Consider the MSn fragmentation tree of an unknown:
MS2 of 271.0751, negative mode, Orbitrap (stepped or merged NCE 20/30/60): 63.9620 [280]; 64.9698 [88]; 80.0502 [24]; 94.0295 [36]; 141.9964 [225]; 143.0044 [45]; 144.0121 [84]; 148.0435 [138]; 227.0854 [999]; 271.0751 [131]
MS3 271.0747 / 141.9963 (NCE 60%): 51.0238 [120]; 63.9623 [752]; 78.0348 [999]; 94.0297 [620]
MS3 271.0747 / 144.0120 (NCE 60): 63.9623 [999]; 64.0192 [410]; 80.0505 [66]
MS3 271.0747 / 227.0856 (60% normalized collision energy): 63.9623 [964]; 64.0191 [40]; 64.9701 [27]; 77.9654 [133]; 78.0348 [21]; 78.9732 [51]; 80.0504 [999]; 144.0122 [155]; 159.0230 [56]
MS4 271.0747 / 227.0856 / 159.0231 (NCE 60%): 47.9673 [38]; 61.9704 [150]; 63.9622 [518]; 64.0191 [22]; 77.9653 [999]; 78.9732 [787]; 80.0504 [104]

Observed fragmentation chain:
C11H15N2O4S-, minus C6H11NO2 gives C5H4NO2S-
C11H15N2O4S-, minus C6H9NO2 gives C5H6NO2S-
C11H15N2O4S-, minus CO2 gives C10H15N2O2S-, minus C5H8 gives C5H7N2O2S-
Question: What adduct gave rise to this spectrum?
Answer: [M-H]-
Question: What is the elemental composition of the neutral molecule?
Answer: C11H16N2O4S
Question: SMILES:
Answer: Cn1cc(S(=O)(=O)N2CCCCC2)cc1C(=O)O
Question: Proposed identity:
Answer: 1-methyl-4-(piperidine-1-sulfonyl)-1H-pyrrole-2-carboxylic acid
